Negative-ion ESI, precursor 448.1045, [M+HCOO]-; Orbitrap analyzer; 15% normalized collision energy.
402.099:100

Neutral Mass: 403.1065
Formula: C18H20F3NO4S
Fragments: 402.099 C18H19F3NO4S-
Smiles: C(O)(CNS(=O)(=O)c1ccc(OCC)c(C)c1)c1ccc(C(F)(F)F)cc1
